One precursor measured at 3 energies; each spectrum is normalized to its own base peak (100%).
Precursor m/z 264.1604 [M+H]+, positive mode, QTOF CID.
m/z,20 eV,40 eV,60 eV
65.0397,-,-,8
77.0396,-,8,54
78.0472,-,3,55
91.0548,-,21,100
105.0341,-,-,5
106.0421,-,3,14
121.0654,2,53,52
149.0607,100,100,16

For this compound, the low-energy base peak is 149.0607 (C9H9O2+) and the high-energy base peak is 91.0548 (C7H7+).
Formula: C15H21NO3
Smiles: c1cc(OC)cc(C)c1C(=O)NC1CCC1COC
